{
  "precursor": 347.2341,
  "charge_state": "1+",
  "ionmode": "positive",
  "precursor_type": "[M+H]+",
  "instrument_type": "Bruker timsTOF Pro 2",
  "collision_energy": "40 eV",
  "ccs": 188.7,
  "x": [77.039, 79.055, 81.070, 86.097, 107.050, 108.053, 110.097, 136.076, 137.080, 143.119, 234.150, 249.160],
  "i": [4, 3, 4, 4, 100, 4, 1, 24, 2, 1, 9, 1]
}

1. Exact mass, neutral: 346.2256
2. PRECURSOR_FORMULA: C20H31N2O3+
3. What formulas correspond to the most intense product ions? 234.150 C14H20NO2+, 136.076 C8H10NO+, 107.050 C7H7O+
4. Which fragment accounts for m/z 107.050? C7H7O+
5. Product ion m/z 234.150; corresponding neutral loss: C6H11NO
6. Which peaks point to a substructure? 77.039 = phenyl
7. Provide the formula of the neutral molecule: C20H30N2O3
8. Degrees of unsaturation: 7
9. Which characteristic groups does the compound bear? amide, phenol, alcohol, tertiary amine, benzene ring
10. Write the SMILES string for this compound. CN(CC1CC1)C(=O)CN(Cc1cccc(O)c1)C1CCC(O)CC1
